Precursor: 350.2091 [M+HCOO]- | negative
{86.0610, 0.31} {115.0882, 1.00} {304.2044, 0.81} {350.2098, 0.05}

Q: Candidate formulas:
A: C17H27N3O2 (+1.9 ppm), C12H28ClN7 (+4.7 ppm), C10H24FN9O (+6.9 ppm); 9 CHNOPSFCl formulas within 10 ppm
Q: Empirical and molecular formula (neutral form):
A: C17H27N3O2
Q: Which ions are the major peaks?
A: 304.2044 C17H26N3O2-; 115.0882 C5H11N2O-; 86.0610 C4H8NO-
Q: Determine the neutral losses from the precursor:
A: CH2O2 (formic acid from the adduct) to 304.2044
Q: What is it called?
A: 2,2-dimethyl-3-{[(3-methyl-3-phenylbutan-2-yl)carbamoyl]amino}propanamide
Q: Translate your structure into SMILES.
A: CC(NC(=O)NCC(C)(C)C(N)=O)C(C)(C)c1ccccc1
Q: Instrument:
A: Bruker timsTOF Pro 2
Q: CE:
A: 20/40/60 eV combined
Q: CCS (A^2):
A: 188.8
